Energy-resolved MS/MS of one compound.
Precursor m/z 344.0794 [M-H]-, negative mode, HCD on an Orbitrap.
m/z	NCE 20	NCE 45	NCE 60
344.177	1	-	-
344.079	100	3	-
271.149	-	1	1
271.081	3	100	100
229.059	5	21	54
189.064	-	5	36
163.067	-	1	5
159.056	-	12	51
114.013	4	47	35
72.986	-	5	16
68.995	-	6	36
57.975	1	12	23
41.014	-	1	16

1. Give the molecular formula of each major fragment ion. 189.064 C8H8F3N2-, 159.056 C9H7N2O-, 114.013 C3H4N3S-, 68.995 CF3-
2. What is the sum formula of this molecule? C13H14F3N5OS
3. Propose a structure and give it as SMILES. Cc1nnc(NC(=O)Cn2nc(C(F)(F)F)c3c2CCCC3)s1
4. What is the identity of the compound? N-(5-methyl-1,3,4-thiadiazol-2-yl)-2-[3-(trifluoromethyl)-4,5,6,7-tetrahydro-1H-indazol-1-yl]acetamide
